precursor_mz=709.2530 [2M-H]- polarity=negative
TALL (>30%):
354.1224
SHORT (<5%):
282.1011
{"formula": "C16H22ClN3O4", "name": "3-{1-[5-chloro-2-(propan-2-yl)pyrimidin-4-yl]-N-(oxan-4-yl)formamido}propanoic acid", "smiles": "C1COCCC1N(CCC(=O)O)C(=O)c1nc(C(C)C)ncc1Cl", "instrument": "Bruker timsTOF Pro 2", "collision_energy": "20 eV", "ccs": "265.7"}
